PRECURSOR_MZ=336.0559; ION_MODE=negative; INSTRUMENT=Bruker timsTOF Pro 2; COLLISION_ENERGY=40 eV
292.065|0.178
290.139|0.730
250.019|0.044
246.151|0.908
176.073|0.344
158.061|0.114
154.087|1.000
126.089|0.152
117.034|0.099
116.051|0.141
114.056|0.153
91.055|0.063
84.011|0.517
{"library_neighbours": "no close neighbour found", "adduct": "[M-H]-", "formula": "C15H13ClFN3O3", "neutral_losses": "CO2 (carbon dioxide) to 292.065", "smiles": "O=C(O)C1CCN(C(=O)c2c[nH]nc2-c2ccc(F)c(Cl)c2)C1"}
